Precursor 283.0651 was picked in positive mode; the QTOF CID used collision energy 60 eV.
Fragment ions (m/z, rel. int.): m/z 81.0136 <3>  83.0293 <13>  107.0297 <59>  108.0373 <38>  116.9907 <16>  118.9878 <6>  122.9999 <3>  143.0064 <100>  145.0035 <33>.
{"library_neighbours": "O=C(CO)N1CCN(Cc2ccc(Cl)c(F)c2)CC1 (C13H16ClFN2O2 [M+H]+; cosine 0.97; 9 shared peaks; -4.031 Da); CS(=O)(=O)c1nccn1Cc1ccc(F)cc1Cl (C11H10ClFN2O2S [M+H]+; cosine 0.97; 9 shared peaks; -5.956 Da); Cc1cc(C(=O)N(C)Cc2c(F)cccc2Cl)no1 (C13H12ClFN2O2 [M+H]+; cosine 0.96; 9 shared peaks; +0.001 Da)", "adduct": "[M+H]+", "neutral_mass": "282.0571", "candidate_formulas": "C15H16Cl2O (0.0 ppm), C13H12ClFN2O2 (+2.4 ppm), C12H15N2O2PS (-4.8 ppm), C8H15ClN4O3S (+8.8 ppm); 46 CHNOPSFCl formulas within 10 ppm", "formula": "C13H12ClFN2O2", "precursor_ion": "C13H13ClFN2O2+", "smiles": "Cc1cc(C(=O)N(C)Cc2c(F)cccc2Cl)on1"}
